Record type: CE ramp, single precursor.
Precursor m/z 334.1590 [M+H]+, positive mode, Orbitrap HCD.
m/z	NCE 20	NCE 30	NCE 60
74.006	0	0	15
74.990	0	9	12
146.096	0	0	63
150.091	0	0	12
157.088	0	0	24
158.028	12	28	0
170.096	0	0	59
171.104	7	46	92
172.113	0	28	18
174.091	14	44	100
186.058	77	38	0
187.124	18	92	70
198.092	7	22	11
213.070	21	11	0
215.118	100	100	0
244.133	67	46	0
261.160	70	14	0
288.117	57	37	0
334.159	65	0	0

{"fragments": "288.117 C15H18N3OS+, 261.160 C15H21N2O2+, 244.133 C15H18NO2+, 215.118 C13H15N2O+, 213.070 C9H13N2O2S+, 198.092 C13H12NO+, 187.124 C12H15N2+, 186.058 C8H12NO2S+", "formula": "C17H23N3O2S", "smiles": "CCOC(=O)C1=C(C)NC(SC)=NC1c1ccc(N(C)C)cc1", "name": "ethyl 4-[4-(dimethylamino)phenyl]-6-methyl-2-(methylsulfanyl)-1,4-dihydropyrimidine-5-carboxylate"}
